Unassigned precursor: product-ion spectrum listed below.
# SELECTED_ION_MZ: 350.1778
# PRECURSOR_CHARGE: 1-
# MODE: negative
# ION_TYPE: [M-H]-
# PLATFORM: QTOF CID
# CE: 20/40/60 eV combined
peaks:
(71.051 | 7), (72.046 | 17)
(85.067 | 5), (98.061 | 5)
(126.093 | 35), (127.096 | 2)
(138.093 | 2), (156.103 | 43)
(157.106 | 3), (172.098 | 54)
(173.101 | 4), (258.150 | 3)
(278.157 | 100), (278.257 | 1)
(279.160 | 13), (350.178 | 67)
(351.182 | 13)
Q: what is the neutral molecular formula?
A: C19H26FNO4
Q: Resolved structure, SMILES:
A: CC(CCc1ccccc1F)C(=O)N(CCC(=O)O)C1CCOCC1
